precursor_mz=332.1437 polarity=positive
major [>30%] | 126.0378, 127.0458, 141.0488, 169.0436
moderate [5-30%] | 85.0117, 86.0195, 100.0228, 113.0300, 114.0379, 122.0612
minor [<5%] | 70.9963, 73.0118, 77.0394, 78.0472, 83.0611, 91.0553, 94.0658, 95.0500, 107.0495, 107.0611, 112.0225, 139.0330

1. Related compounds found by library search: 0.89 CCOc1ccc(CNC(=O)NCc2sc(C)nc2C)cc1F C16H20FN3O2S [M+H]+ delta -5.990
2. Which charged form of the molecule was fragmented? [M+H]+
3. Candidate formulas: C17H21N3O2S (+2.9 ppm), C12H22ClN7S (+5.5 ppm), C14H17N7O3 (-8.6 ppm), C11H26ClN3O4S (+9.6 ppm), C17H18FN3O3 (+9.7 ppm); 53 CHNOPSFCl formulas within 10 ppm
4. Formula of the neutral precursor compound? C17H21N3O2S
5. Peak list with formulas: 169.0436 C7H9N2OS+; 141.0488 C6H9N2S+; 127.0458 C6H9NS+; 126.0378 C6H8NS+; 100.0228 C4H6NS+
6. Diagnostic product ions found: 91.0553 = benzyl/tropylium
7. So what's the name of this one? 3-[(2,4-dimethyl-1,3-thiazol-5-yl)methyl]-1-{[2-(prop-2-en-1-yloxy)phenyl]methyl}urea
8. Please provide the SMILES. C=CCOc1ccccc1CNC(=O)NCc1sc(C)nc1C
9. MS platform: Bruker timsTOF Pro 2
10. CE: 60 eV
11. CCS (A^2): 181.4
